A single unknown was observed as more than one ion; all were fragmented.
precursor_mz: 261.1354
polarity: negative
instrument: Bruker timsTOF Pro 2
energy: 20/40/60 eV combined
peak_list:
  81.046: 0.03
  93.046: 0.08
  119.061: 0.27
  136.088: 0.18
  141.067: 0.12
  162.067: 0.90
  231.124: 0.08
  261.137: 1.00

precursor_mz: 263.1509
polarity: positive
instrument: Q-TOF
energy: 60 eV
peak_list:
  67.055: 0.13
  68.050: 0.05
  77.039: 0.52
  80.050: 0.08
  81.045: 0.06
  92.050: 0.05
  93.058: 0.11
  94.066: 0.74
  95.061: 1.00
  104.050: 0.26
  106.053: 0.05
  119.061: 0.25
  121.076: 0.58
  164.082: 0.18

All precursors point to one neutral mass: 262.1427 from 261.1354 as [M-H]-; 262.1436 from 263.1509 as [M+H]+.
Which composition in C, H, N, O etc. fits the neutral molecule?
C13H18N4O2
For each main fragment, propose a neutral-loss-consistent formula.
from the [M-H]- precursor, 231.124 C12H15N4O-; 162.067 C8H8N3O-; 141.067 C6H9N2O2-; 136.088 C7H10N3-; 119.061 C7H7N2-
Candidate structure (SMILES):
O=C(NC1CCc2[nH]cnc2C1)NC1C2COCC21
Exam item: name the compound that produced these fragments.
3-[(1R,5S,6R)-3-oxabicyclo[3.1.0]hexan-6-yl]-1-(4,5,6,7-tetrahydro-1H-1,3-benzodiazol-5-yl)urea
